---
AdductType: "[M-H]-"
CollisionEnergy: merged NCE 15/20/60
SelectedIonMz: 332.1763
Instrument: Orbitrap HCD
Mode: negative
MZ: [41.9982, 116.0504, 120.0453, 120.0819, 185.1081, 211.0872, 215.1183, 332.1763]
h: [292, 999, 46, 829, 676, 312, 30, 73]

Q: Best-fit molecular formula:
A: C21H23N3O
Q: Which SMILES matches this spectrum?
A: CCc1ccc(NC(=O)N2CCCC2C(C#N)c2ccccc2)cc1
